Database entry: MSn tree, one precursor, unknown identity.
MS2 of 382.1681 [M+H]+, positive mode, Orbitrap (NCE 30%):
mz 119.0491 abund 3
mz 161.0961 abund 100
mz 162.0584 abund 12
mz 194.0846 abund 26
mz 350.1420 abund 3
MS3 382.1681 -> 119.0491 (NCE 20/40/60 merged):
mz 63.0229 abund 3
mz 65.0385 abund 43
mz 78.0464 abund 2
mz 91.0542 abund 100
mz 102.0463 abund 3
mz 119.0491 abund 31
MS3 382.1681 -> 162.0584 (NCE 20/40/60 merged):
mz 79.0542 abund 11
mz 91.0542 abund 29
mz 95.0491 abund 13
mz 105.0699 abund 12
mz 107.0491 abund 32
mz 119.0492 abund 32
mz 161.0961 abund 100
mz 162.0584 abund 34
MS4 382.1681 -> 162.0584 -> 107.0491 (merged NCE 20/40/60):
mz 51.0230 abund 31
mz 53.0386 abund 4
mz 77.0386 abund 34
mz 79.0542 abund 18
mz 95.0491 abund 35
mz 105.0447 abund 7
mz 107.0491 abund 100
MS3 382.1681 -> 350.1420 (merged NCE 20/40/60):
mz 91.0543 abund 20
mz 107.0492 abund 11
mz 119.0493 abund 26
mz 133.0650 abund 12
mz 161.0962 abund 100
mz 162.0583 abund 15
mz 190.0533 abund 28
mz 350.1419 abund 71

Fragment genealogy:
C19H28NO5S+ -(C11H21NO4S)-> C8H7O+
C19H28NO5S+ -(C13H16O3)-> C6H12NO2S+
C19H28NO5S+ -(CH4O)-> C18H24NO4S+
Top-ranked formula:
C19H27NO5S
Known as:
N-(1,1-dioxo-1lambda6-thiolan-3-yl)-N-(2-methoxyethyl)-2,2-dimethyl-3,4-dihydro-2H-1-benzopyran-4-carboxamide
Best-matching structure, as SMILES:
COCCN(C(=O)C1CC(C)(C)Oc2ccccc21)C1CCS(=O)(=O)C1
